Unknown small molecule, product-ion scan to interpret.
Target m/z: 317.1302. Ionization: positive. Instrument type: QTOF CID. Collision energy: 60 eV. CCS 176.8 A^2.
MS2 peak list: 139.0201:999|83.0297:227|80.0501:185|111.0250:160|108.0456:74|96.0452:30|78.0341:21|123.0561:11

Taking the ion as [M+H]+, the neutral mass is 317.1302 - 1.0073 = 316.1229 Da.
Taking C17H17FN2O3 from the 52 candidates at 10 ppm (+1.9 ppm error, RDBE 10).
Interpretation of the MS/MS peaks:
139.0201 C7H4FO2+, loss of C10H14N2O
111.0250 C6H4FO+, loss of C11H14N2O2
83.0297 C5H4F+, loss of C12H14N2O3
For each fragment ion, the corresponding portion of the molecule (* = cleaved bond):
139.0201 *C(=O)c1ccc(O)cc1F
111.0250 *c1ccc(O)cc1F
Spectrum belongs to N-{[2-(cyclopropylmethoxy)pyridin-4-yl]methyl}-2-fluoro-4-hydroxybenzamide (C17H17FN2O3); structure given as O=C(NCc1ccnc(OCC2CC2)c1)c1ccc(O)cc1F.
